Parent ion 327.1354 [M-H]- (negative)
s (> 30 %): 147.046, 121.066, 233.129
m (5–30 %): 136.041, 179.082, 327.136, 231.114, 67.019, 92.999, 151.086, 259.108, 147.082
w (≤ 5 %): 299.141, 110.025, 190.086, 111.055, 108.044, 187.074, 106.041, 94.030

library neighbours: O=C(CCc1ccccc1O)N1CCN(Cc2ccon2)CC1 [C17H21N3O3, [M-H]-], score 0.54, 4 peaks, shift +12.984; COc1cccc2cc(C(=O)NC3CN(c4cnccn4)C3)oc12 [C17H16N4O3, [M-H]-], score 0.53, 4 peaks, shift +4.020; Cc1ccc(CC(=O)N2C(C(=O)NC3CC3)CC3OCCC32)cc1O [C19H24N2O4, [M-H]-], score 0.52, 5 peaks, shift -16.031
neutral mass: 328.1423
candidate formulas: C18H20N2O4 (+1.1 ppm), C16H25FN2S2 (-5.0 ppm), C8H19ClF2N10 (-7.3 ppm), C14H16N8O2 (+9.3 ppm); 52 CHNOPSFCl formulas within 10 ppm
formula: C18H20N2O4
precursor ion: C18H19N2O4-
fragments: 233.129 C13H17N2O2-, 231.114 C13H15N2O2-, 179.082 C9H11N2O2-, 147.046 C9H7O2-, 136.041 C7H6NO2-, 121.066 C8H9O-, 92.999 C5HO2-, 67.019 C4H3O-
smiles: Cc1ccc(CC(=O)N2CCN(C(=O)c3ccco3)CC2)cc1O
name: 1-[4-(furan-2-carbonyl)piperazin-1-yl]-2-(3-hydroxy-4-methylphenyl)ethan-1-one
instrument: Bruker timsTOF Pro 2
collision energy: 40 eV
ccs: 178.3
